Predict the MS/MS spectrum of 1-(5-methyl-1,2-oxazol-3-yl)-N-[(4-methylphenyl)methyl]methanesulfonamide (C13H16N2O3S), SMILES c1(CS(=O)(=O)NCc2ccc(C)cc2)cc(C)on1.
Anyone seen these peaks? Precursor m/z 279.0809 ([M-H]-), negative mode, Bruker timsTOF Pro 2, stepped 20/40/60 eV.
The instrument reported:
215.1188 (100), 173.1080 (71), 279.0814 (69, C13H15N2O3S-), 105.0709 (67, C8H9-), 184.0437 (56, C8H10NO2S-), 63.9626 (15, O2S-), 82.0299 (15, C4H4NO-), 81.0349 (6, C5H5O-), 96.0453 (5, C5H6NO-), 94.0295 (5, C5H4NO-), 98.0608 (3, C5H8NO-), 183.0380 (3, C8H9NO2S-)
